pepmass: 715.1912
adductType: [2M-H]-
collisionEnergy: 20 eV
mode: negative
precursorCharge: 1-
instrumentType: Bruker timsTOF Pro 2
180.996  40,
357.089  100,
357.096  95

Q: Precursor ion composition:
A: C36H35N4O8S2-
Q: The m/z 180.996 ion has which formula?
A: C8H5O3S-
Q: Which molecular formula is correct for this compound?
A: C18H18N2O4S
Q: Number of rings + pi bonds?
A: 11
Q: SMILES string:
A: CS(=O)(=O)c1ccccc1C(=O)Nc1cccc(OCCCC#N)c1
